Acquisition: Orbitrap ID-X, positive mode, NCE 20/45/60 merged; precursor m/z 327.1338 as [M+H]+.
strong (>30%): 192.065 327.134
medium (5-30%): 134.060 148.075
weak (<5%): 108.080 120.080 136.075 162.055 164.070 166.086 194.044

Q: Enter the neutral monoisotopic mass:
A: 326.1267
Q: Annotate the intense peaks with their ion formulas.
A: 192.065 C10H10NO3+, 162.055 C9H8NO2+, 148.075 C9H10NO+, 134.060 C8H8NO+
Q: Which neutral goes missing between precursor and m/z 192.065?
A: C8H9NO
Q: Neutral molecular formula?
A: C18H18N2O4
Q: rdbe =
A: 11
Q: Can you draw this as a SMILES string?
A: COc1cc(=O)n2c(c1C(=O)Nc1ccc(C(C)=O)cc1)CCC2
